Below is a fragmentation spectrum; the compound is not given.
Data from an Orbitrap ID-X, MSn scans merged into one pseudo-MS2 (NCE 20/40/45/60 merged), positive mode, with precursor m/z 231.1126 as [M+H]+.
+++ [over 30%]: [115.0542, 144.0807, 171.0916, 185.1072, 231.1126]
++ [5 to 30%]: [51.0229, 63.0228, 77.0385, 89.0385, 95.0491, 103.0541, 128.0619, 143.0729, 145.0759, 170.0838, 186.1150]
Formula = C13H14N2O2
Smiles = Cc1cc(C)n(-c2ccc(CC(=O)O)cc2)n1
